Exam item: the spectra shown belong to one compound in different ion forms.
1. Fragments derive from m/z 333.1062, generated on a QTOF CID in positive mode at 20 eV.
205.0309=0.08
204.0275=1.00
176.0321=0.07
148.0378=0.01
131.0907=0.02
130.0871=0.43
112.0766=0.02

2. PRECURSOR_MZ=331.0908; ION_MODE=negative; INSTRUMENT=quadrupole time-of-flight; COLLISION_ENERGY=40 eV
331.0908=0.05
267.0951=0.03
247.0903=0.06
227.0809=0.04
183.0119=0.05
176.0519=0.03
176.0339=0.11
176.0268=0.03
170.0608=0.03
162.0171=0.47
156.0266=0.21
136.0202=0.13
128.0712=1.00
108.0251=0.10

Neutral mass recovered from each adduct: 332.0989 from 333.1062 as [M+H]+; 332.0981 from 331.0908 as [M-H]-.
1. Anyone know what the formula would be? C14H15F3N2O4
2. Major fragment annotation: from the [M-H]- precursor, 176.0339 C7H5F3NO-; 162.0171 C6H3F3NO-; 156.0266 C7H4F2NO-; 136.0202 C7H3FNO-; 128.0712 C6H10NO2-
3. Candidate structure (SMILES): O=C(O)C1CCN(C(=O)Cn2cccc(C(F)(F)F)c2=O)CC1
